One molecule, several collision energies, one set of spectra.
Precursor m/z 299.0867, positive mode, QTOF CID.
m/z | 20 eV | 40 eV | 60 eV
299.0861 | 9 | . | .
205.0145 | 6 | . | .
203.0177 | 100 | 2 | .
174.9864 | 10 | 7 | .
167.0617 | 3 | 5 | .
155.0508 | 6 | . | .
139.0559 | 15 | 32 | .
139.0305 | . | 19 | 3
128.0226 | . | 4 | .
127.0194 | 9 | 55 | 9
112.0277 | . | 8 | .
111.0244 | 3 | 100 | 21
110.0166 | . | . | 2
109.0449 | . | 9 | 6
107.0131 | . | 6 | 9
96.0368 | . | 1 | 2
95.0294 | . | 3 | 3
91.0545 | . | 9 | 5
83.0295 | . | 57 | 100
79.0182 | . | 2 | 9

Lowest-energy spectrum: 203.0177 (C8H8FO3S+) on top. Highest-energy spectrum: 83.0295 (C5H4F+) on top.
adduct	[M+H]+
formula	C13H15FN2O3S
smiles	CCOc1cc(S(=O)(=O)n2nc(C)cc2C)ccc1F
